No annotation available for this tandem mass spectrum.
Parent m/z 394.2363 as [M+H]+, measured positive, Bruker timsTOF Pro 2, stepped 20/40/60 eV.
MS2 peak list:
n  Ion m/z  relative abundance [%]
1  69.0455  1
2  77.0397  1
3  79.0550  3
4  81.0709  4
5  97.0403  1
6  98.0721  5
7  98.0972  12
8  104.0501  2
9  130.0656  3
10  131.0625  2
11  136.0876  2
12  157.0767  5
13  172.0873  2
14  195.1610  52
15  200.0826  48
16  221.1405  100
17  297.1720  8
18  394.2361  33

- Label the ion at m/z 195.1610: C10H19N4+
- Assigned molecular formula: C21H27N7O
- Can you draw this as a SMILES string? Cc1nc(C)n(CC2CCCN(C(=O)Nc3cn(-c4ccccc4)nc3C)C2)n1
